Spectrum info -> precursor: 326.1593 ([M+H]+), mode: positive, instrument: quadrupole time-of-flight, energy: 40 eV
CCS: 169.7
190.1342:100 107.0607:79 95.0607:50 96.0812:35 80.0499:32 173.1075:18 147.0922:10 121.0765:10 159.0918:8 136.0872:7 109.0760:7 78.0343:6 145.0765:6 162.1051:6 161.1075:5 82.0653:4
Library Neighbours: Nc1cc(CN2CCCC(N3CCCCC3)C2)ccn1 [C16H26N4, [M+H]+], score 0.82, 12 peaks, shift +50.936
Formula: C15H18F3N5
Fragments: 190.1342 C11H16N3+; 173.1075 C11H13N2+; 147.0922 C9H11N2+; 121.0765 C7H9N2+; 107.0607 C6H7N2+; 96.0812 C6H10N+; 95.0607 C5H7N2+; 80.0499 C5H6N+
Groups: tertiary amine; pyridine; piperidine; pyrazole; trifluoromethyl
Name: 4-({3-[3-(trifluoromethyl)-1H-pyrazol-1-yl]piperidin-1-yl}methyl)pyridin-2-amine
Smiles: Nc1cc(CN2CCCC(n3ccc(C(F)(F)F)n3)C2)ccn1
